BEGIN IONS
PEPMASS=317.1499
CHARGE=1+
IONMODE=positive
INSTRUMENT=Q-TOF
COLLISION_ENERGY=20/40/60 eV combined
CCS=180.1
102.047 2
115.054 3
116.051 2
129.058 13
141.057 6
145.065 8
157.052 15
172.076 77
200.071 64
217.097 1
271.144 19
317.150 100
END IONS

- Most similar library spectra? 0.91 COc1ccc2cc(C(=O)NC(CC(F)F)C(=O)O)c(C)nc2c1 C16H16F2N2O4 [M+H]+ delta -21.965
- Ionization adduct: [M+H]+
- What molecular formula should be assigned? C17H20N2O4
- Name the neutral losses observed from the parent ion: CH2O2 (formic acid (or H2O + CO)) to 271.144
- Output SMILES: C(=O)(NC(C(=O)O)C(C)C)c1cc2ccc(OC)cc2nc1C
